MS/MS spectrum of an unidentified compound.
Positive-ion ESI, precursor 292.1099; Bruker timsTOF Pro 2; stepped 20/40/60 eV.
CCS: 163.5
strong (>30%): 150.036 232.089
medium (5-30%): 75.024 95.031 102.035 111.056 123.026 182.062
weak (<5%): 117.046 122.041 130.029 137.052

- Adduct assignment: [M+H]+
- Assigned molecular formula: C14H14FN3O3
- Write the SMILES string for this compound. c1ccc(NCc2nnc(C3CC3)o2)c(C(=O)OC)c1F
